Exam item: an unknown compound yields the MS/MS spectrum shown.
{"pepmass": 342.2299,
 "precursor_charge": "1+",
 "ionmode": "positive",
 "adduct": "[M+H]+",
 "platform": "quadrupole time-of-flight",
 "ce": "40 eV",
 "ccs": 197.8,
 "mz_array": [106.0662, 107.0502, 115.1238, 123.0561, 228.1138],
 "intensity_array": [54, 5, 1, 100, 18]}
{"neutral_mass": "341.2216", "precursor_ion": "C19H28N5O+", "fragments": "228.1138 C13H14N3O+, 123.0561 C6H7N2O+, 106.0662 C7H8N+", "formula": "C19H27N5O", "rdbe": "9", "groups": "amide, tertiary amine, benzene ring, piperazine, pyrazole", "smiles": "CCc1cc(C(=O)Nc2ccc(CN3CCN(CC)CC3)cc2)[nH]n1", "name": "3-ethyl-N-{4-[(4-ethylpiperazin-1-yl)methyl]phenyl}-1H-pyrazole-5-carboxamide"}
